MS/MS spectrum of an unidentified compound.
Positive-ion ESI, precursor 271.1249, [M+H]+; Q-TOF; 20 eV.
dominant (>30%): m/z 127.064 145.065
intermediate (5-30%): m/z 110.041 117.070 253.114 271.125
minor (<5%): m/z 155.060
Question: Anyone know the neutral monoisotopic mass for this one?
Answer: 270.1168
Question: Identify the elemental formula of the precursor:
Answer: C16H16FN2O+
Question: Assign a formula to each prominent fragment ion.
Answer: 253.114 C16H14FN2+, 145.065 C10H9O+, 117.070 C9H9+, 110.041 C6H5FN+
Question: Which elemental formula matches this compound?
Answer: C16H15FN2O
Question: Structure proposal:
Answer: O=C(NCc1ncccc1F)C1CC1c1ccccc1
Question: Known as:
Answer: (1S,2S)-N-[(3-fluoropyridin-2-yl)methyl]-2-phenylcyclopropane-1-carboxamide
